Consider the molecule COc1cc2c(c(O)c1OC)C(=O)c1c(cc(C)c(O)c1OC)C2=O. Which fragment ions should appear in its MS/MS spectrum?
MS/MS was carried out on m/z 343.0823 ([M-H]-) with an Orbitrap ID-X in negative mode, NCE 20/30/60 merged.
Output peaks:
<pre>
328.0580 (100) "C17H12O7-"
343.0818 (88) "C18H15O7-"
242.0210 (33)
285.0394 (30) "C15H9O6-"
270.0158 (25)
313.0344 (21) "C16H9O7-"
298.0108 (21)
214.0262 (8)
</pre>
